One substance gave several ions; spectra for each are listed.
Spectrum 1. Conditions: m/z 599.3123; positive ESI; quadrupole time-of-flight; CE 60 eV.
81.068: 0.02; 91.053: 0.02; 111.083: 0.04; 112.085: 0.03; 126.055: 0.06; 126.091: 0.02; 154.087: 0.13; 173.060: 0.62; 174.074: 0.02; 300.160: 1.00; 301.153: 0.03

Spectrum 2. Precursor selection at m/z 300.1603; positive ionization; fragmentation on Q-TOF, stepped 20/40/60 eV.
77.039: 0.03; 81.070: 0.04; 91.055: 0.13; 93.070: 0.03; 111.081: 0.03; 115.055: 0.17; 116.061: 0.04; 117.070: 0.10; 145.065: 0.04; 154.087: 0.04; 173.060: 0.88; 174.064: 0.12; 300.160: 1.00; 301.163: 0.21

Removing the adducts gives 299.1525 from 599.3123 as [2M+H]+, 299.1530 from 300.1603 as [M+H]+.
Q: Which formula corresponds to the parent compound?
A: C18H21NO3
Q: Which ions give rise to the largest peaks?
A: from the [M+H]+ precursor, 173.060 C11H9O2+, 154.087 C8H12NO2+, 117.070 C9H9+, 115.055 C9H7+, 91.055 C7H7+
Q: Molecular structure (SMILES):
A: Cc1cc2occ(C(=O)N3CCC4(CCOC4)C3)c2cc1C
